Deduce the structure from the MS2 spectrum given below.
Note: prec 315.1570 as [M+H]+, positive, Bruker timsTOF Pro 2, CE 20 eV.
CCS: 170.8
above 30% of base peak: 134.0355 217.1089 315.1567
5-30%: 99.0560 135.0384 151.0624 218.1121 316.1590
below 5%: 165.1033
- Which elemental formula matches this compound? C15H18N6O2
- What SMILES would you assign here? Cn1cc(OC2CCCC2NC(=O)c2cnn(C)c2C#N)cn1
